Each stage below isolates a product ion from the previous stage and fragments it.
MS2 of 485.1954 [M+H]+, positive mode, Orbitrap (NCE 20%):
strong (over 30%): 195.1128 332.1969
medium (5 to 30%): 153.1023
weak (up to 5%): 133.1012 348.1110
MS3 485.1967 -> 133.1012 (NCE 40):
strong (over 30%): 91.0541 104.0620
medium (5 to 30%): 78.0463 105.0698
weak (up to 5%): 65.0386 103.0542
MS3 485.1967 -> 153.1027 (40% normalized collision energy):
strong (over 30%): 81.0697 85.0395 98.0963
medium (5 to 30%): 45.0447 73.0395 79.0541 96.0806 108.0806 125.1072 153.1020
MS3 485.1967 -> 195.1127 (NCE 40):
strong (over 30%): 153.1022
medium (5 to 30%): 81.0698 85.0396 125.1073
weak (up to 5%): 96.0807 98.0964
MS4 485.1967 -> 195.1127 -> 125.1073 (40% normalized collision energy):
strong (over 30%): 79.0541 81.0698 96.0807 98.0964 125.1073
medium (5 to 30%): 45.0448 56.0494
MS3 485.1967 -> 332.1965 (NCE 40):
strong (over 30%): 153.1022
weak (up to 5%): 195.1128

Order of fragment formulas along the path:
C25H30ClN4O4+ -(C17H17ClN2O3)-> C8H13N2O+
C25H30ClN4O4+ -(C15H15ClN2O2)-> C10H15N2O2+ -(C3H2O2)-> C7H13N2+
C25H30ClN4O4+ -(C7H4ClNO)-> C18H26N3O3+
formula: C25H29ClN4O4
smiles: CCOc1ccc(NC(=O)CC2C(=O)NC3CCCCC3N2C(=O)Nc2cccc(Cl)c2)cc1
